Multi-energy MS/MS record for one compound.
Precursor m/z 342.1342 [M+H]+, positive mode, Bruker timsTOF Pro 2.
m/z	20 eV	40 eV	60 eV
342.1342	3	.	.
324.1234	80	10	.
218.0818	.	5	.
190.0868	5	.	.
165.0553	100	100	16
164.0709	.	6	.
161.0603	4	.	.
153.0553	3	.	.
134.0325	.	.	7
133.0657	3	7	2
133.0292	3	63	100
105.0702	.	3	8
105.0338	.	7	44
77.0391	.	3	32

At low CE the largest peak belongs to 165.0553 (C9H9O3+); by high CE, 133.0292 (C8H5O2+) is largest.
1. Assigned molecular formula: C19H19NO5
2. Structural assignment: COc1ccc(CNC(=O)C2COc3ccccc3C2)cc1C(=O)O
